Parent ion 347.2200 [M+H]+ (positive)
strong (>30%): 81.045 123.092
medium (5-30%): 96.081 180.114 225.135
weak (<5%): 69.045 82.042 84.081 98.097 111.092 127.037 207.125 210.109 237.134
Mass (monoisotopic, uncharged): 346.2117
Proposed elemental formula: C17H26N6O2
Candidate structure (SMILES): c1(CNC2CCCCN(Cc3nc(C)no3)C2=O)cncn1C(C)C
Which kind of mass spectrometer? Bruker timsTOF Pro 2
Which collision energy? 40 eV
Collision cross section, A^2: 177.5
